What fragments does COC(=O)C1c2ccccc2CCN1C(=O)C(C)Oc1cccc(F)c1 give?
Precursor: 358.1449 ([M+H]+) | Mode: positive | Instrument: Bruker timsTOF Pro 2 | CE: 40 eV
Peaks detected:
mz <- c(91.0546, 95.0295, 105.0703, 109.0450, 111.0609, 119.0497, 130.0656, 132.0814, 139.0559, 159.1043, 188.1072)
intensity <- c(4, 9, 3, 7, 10, 4, 5, 100, 59, 2, 3)
ion <- c("C7H7+", "C6H4F+", "C8H9+", "C7H6F+", "C7H8F+", "C8H7O+", "C9H8N+", NA, "C8H8FO+", "C11H13N+", "C12H14NO+")
